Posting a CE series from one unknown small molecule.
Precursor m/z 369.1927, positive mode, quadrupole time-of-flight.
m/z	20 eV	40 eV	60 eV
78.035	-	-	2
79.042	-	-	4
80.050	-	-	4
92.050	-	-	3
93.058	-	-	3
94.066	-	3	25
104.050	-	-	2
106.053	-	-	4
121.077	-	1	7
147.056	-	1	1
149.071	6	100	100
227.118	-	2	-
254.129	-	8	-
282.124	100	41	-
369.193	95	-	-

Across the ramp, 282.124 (C16H16N3O2+) is the base peak at the low end and 149.071 (C8H9N2O+) at the high end.
- What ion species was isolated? [M+H]+
- Neutral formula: C20H24N4O3
- Which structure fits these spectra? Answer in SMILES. Cc1ccc(NC(=O)c2ccc(N(C)C)nc2)cc1C(=O)N1CCOCC1
